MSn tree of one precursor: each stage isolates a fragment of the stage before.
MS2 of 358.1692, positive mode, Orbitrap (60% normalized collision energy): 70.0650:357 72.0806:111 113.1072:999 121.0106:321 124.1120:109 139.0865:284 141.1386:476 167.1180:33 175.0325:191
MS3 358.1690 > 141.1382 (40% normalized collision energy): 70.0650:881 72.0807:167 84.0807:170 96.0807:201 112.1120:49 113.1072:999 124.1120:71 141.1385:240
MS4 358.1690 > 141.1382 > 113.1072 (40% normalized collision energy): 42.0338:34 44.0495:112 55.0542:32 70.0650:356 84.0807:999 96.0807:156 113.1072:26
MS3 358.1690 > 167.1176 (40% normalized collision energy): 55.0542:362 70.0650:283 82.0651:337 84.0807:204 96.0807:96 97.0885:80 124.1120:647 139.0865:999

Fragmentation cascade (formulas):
C18H24N5OS+ -(C10H7N3OS)-> C8H17N2+ -(C2H4)-> C6H13N2+
C18H24N5OS+ -(C9H9N3S)-> C9H15N2O+
Selected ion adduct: [M+H]+. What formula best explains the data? C18H23N5OS. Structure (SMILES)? O=C(NCc1nnc(-c2ccccc2)s1)N1CCC(N2CCCC2)C1.
